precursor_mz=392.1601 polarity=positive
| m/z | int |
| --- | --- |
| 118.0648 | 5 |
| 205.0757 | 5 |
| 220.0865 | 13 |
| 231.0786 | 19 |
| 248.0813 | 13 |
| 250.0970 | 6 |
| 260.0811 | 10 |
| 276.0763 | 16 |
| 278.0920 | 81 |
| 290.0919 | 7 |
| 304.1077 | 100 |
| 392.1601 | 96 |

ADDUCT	[M+H]+
FORMULA	C22H21N3O4
CLASS	Diazanaphthalenes / Benzodiazines
SMILES	C#Cc1cccc(Nc2ncnc3cc4c(cc23)OCCOCCOCCO4)c1
NAME	Icotinib
INSTRUMENT	Orbitrap ID-X
COLLISION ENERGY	merged NCE 20/45/60
